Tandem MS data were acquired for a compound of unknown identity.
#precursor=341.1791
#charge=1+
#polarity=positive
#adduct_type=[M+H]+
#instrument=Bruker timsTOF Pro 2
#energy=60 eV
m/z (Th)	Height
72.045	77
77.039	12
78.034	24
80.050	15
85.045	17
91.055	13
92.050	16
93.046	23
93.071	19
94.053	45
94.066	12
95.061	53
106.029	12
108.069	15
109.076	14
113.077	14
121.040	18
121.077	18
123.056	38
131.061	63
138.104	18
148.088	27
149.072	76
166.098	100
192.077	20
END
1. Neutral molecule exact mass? 340.1711
2. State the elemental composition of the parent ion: C16H23F2N4O2+
3. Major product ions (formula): 192.077 C9H10N3O2+; 94.053 C5H6N2+; 85.045 C5H6F+; 78.034 C5H4N+; 72.045 C3H6NO+
4. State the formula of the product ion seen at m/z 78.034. C5H4N+
5. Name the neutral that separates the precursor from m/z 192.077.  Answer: C7H13F2N
6. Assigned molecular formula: C16H22F2N4O2
7. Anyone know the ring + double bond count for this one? 7
8. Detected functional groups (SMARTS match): amide, urea, pyridine
9. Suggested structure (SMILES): CN(C)C(=O)c1ccnc(NC(=O)NCCC2CCC(F)(F)C2)c1
